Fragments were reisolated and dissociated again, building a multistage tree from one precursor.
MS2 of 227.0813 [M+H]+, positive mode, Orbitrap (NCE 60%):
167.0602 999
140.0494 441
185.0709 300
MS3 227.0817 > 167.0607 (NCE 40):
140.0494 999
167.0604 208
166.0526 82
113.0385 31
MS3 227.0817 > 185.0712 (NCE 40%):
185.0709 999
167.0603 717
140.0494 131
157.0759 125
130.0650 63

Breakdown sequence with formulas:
C13H11N2O2+ -(C2H4O2)-> C11H7N2+
C13H11N2O2+ -(C2H2O)-> C11H9N2O+
Q: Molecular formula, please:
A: C13H10N2O2
Q: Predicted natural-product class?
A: Alkaloids > Tryptophan alkaloids > Carboline alkaloids
Q: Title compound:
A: Methyl 9H-pyrido(3,4-b)indole-1-carboxylate
Q: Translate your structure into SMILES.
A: n1ccc2c([nH]c3ccccc32)c1C(=O)OC
